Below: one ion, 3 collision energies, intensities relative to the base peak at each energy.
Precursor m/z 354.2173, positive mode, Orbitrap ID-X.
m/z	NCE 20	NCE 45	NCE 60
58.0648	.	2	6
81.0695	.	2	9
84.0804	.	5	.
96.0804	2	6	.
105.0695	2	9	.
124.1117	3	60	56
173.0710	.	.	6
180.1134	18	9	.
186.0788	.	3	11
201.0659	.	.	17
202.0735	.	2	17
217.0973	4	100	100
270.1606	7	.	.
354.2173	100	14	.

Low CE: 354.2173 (C21H28N3O2+) most intense. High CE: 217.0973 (C12H13N2O2+) most intense.
adduct	[M+H]+
fragments	217.0973 C12H13N2O2+; 202.0735 C11H10N2O2+; 201.0659 C11H9N2O2+; 186.0788 C11H10N2O+; 124.1117 C8H14N+
formula	C21H27N3O2
name	6,7-dimethoxy-4-(3-{octahydrocyclopenta[c]pyrrol-2-yl}azetidin-1-yl)quinoline
smiles	COc1cc2nccc(N3CC(N4CC5CCCC5C4)C3)c2cc1OC
